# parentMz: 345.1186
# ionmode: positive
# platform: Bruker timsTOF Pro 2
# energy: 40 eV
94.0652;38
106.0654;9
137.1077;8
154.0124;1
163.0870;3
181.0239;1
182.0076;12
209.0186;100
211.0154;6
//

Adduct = [M+H]+
Formula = C17H17FN4OS
Smiles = Cc1c(F)ccc2sc(NC(=O)N(C)CCc3ccccn3)nc12
